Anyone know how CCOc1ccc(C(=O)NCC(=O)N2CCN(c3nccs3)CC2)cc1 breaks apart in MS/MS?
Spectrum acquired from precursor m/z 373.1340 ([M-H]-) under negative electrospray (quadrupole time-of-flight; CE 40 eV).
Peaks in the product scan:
strong (>30%): 97.9943 [C3H2N2S-] 120.0205 168.0592 [C7H10N3S-] 175.0280
medium (5-30%): 93.0360 [C6H5O-] 97.0405 [C4H5N2O-] 125.0185 [C5H5N2S-] 168.0660 204.0638
weak (<5%): 106.0423 108.0556 108.0587 247.1075 [C13H15N2O3-] 247.1105
CCS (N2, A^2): 195.1
